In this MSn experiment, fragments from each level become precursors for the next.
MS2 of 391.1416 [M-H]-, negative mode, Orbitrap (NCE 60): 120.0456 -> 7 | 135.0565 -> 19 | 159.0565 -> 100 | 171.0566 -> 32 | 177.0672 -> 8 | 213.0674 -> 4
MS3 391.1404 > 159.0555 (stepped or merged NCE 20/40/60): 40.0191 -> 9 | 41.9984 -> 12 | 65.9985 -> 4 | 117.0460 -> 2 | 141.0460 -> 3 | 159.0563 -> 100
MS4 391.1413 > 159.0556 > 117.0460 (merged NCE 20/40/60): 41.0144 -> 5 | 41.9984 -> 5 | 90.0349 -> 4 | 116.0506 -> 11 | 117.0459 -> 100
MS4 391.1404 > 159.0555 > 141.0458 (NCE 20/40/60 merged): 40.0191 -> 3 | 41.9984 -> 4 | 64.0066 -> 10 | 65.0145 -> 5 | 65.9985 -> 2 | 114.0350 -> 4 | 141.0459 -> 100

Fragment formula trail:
C21H19N4O4- -(C12H12N2O3)-> C9H7N2O- -(C2H2O)-> C7H5N2-
C21H19N4O4- -(C12H12N2O3)-> C9H7N2O- -(H2O)-> C9H5N2-
FORMULA	C21H20N4O4
SMILES	CN1C(=O)COc2cc(NC(=O)CCCc3nc(=O)c4ccccc4[nH]3)ccc21
